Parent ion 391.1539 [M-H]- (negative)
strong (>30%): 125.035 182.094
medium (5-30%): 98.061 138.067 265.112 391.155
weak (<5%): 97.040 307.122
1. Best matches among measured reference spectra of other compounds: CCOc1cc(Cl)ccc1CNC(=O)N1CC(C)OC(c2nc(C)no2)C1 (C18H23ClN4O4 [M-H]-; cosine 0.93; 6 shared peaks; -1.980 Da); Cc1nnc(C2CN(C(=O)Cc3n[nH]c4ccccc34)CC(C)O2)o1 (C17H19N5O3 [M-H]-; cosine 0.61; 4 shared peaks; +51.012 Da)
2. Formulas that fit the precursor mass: C19H25ClN4O3 (-0.9 ppm), C18H29ClO7 (+2.5 ppm), C17H29F5S2 (-4.9 ppm), C21H29O3PS (+9.4 ppm); 128 CHNOPSFCl formulas within 10 ppm
3. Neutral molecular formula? C19H25ClN4O3
4. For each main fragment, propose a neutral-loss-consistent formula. 307.122 C16H20ClN2O2-; 265.112 C14H18ClN2O-; 182.094 C8H12N3O2-; 138.067 C6H8N3O-; 125.035 C5H5N2O2-; 98.061 C5H8NO-
5. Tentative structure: Cc1noc(C2CN(C(=O)NC(c3ccccc3Cl)C(C)C)CC(C)O2)n1
6. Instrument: Bruker timsTOF Pro 2
7. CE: 20/40/60 eV combined
8. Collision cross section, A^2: 200.5
